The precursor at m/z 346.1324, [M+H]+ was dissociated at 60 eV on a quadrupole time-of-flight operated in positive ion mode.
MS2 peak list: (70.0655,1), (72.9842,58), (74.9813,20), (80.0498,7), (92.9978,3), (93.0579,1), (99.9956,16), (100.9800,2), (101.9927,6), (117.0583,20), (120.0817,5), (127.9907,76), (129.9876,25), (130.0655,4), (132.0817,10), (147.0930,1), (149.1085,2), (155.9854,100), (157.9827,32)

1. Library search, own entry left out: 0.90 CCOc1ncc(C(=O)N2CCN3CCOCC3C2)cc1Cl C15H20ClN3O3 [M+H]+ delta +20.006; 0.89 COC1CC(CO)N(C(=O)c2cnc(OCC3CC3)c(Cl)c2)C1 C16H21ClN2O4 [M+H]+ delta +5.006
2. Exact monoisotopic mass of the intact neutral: 345.1244
3. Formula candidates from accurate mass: C11H20ClN9S (+0.1 ppm), C18H20ClN3O2 (+2.1 ppm), C16H16F5N3 (-3.8 ppm), C11H14F3N9O (-6.4 ppm), C10H17FN9O2P (+7.1 ppm); 67 CHNOPSFCl formulas within 10 ppm
4. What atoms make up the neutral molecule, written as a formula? C18H20ClN3O2
5. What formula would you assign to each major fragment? 155.9854 C6H3ClNO2+, 132.0817 C9H10N+, 127.9907 C5H3ClNO+, 117.0583 C8H7N+, 99.9956 C4H3ClN+
6. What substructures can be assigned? amide; pyridine; pyrrolidine; aryl chloride
7. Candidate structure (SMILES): CC(C)Oc1ncc(C(=O)N2CCCC2c2ccccn2)cc1Cl
